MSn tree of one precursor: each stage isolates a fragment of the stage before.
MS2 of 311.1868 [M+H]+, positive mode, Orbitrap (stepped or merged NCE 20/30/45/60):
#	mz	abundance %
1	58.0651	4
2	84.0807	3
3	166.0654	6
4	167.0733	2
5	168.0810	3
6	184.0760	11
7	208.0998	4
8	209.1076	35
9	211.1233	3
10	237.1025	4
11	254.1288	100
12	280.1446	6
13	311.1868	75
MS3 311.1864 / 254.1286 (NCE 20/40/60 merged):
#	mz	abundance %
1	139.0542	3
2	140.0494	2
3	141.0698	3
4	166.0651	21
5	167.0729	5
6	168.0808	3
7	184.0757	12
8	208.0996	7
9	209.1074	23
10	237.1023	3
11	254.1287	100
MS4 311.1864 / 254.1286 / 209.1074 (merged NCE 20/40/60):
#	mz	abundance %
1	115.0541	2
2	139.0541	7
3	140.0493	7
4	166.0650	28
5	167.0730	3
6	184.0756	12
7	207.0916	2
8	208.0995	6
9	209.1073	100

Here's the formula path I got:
C18H23N4O+, minus C3H7N gives C15H16N3O+, minus CH3NO gives C14H13N2+
- Which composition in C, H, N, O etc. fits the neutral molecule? C18H22N4O
- Translate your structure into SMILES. Cc1ccccc1-c1cc(N2CCN(C)CC2)ncc1C(N)=O
